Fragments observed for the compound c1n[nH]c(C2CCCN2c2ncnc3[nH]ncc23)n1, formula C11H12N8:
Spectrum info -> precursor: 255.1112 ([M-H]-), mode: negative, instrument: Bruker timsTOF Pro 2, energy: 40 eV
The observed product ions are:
moz=92.024 ab=7
moz=107.036 ab=26
moz=108.056 ab=86
moz=120.058 ab=2
moz=134.046 ab=100
moz=146.046 ab=8
